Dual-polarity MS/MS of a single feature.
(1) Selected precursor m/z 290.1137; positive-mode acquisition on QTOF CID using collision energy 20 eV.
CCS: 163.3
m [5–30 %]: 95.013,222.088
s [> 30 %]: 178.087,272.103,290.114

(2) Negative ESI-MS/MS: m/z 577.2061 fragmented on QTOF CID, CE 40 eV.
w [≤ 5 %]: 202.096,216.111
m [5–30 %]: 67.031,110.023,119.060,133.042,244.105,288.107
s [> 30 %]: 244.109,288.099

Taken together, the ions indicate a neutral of 289.1064 from 290.1137 as [M+H]+; 289.1067 from 577.2061 as [2M-H]-.
formula: C14H15N3O4
fragments: from the [M+H]+ precursor, 272.103 C14H14N3O3+; 222.088 C10H12N3O3+; 178.087 C10H12NO2+; 95.013 C5H3O2+
smiles: O=C(O)c1cnn(C2CCCN(C(=O)c3ccco3)C2)c1
name: 1-[1-(furan-2-carbonyl)piperidin-3-yl]-1H-pyrazole-4-carboxylic acid
